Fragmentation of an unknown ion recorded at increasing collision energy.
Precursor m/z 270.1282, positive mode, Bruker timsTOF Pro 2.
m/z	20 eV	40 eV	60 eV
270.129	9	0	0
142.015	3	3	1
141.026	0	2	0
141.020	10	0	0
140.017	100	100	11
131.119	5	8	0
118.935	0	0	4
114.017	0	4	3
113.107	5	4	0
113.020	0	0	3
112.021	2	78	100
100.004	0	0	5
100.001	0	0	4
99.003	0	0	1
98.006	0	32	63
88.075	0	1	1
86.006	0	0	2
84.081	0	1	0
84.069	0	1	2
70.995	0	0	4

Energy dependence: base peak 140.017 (C6H6NOS+) at low CE -> 112.021 (C5H6NS+) at high CE.
Q: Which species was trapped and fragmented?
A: [M+H]+
Q: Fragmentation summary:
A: 140.017 C6H6NOS+; 112.021 C5H6NS+; 98.006 C4H4NS+
Q: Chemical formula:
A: C12H19N3O2S
Q: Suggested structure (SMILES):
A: O=C(CCc1nccs1)N1CCN(CCO)CC1
